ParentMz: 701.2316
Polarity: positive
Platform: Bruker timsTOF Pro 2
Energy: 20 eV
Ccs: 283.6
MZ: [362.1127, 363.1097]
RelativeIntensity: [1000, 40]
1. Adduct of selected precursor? [2M+Na]+
2. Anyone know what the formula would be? C18H17N3O4
